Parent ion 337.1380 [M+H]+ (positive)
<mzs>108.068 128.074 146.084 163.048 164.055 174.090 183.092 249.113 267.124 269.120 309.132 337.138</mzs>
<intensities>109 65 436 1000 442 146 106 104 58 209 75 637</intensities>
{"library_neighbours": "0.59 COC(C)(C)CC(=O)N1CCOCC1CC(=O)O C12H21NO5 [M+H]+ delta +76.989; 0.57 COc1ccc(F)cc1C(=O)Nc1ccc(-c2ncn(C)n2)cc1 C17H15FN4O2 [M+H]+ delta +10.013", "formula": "C15H15F3N6", "smiles": "C(c1cc(C(F)(F)F)nn1C)n1cc(-c2cccc(NC)c2)nn1", "instrument": "Orbitrap ID-X", "collision_energy": "NCE 20%"}
